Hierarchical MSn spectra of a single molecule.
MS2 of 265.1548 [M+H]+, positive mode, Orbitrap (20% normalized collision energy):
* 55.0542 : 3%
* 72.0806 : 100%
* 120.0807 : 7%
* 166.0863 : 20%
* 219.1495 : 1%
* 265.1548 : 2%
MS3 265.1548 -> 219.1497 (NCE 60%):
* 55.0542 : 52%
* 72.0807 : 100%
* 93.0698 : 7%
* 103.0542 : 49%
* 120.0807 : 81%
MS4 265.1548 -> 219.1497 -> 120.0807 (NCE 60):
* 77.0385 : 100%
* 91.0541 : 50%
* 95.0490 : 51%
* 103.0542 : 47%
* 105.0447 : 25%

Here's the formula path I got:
C14H21N2O3+ -(CH2O2)-> C13H19N2O+ -(C5H9NO)-> C8H10N+
Formula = C14H20N2O3
Class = Organic acids and derivatives > Carboxylic acids and derivatives > Amino acids, peptides, and analogues
Name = H-val-phe-oh
Smiles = CC(C)C(N)C(=O)NC(Cc1ccccc1)C(=O)O
